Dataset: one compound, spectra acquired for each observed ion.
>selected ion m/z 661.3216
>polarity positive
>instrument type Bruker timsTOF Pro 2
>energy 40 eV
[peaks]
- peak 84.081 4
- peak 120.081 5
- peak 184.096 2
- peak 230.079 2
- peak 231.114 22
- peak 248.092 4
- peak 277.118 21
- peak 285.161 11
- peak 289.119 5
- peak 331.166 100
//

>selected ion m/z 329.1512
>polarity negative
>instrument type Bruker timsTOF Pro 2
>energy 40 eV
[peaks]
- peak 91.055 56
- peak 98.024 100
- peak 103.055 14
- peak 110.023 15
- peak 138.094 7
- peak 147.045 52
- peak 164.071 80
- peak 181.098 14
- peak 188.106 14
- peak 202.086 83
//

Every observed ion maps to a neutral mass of 330.1572 from 661.3216 as [2M+H]+; 330.1585 from 329.1512 as [M-H]-.
Question: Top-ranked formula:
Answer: C18H22N2O4
Question: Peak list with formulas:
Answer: from the [2M+H]+ precursor, 331.166 C18H23N2O4+; 289.119 C15H17N2O4+; 285.161 C17H21N2O2+; 277.118 C14H17N2O4+; 231.114 C13H15N2O2+
Question: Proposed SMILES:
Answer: O=C(NC(Cc1ccccc1)C(=O)O)C1CC(=O)N(CC2CC2)C1
